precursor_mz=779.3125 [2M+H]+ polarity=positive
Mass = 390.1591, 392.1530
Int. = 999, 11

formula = C18H23N5O3S
instrument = Bruker timsTOF Pro 2
collision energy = 40 eV
ccs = 269.5
